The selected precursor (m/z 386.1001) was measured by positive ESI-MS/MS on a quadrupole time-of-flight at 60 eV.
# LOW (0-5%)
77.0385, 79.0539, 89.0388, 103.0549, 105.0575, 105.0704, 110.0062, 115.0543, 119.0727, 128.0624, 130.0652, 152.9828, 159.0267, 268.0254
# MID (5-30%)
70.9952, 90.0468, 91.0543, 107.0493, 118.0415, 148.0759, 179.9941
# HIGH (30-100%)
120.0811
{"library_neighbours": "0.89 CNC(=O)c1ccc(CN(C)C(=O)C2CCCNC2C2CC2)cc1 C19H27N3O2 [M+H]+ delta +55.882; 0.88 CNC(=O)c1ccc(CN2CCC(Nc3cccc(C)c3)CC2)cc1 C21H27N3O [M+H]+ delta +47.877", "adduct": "[M+H]+", "formula": "C19H19N3O2S2", "fragments": "179.9941 C8H6NS2+; 148.0759 C9H10NO+; 120.0811 C8H10N+; 110.0062 C5H4NS+; 107.0493 C7H7O+; 91.0543 C7H7+; 90.0468 C7H6+; 77.0385 C6H5+", "smiles": "CNC(=O)c1ccc(CN(C)C(=O)Cc2csc(-c3ccsc3)n2)cc1"}
